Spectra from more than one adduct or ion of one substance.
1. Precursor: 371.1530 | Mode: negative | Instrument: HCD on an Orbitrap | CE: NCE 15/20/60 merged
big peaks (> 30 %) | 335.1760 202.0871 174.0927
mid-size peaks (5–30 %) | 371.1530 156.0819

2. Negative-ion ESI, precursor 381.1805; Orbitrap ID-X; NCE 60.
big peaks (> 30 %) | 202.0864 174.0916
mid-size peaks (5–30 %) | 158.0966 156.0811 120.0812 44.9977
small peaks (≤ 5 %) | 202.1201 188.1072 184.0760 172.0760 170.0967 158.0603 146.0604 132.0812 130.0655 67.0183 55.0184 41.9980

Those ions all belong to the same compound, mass 336.1836 from 371.1530 as [M+Cl]-; 336.1823 from 381.1805 as [M+HCOO]-.
What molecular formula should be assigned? C21H24N2O2. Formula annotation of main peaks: from the [M+HCOO]- precursor, 202.0864 C12H12NO2-, 174.0916 C11H12NO-, 158.0966 C11H12N-, 156.0811 C11H10N-, 120.0812 C8H10N-. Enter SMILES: c1(C)ccc(N2CC(C(=O)Nc3ccc(C)cc3C)CC2=O)c(C)c1.
